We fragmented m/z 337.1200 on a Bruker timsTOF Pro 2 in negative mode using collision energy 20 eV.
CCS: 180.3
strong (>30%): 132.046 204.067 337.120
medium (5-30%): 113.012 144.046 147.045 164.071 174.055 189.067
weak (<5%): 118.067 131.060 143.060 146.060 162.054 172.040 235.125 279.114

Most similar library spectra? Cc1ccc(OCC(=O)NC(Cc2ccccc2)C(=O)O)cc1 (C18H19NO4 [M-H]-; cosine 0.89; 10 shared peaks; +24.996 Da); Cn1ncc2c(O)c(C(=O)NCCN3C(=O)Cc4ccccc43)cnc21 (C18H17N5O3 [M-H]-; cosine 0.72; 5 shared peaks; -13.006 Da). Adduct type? [M-H]-. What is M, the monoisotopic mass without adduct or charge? 338.1267. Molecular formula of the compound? C19H18N2O4. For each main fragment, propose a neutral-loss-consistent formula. 204.067 C11H10NO3-; 189.067 C10H9N2O2-; 174.055 C10H8NO2-; 164.071 C9H10NO2-; 147.045 C9H7O2-; 144.046 C9H6NO-; 132.046 C8H6NO-; 113.012 C4H3NO3-. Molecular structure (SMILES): N#CCc1ccc(OCC(=O)NC(Cc2ccccc2)C(=O)O)cc1.
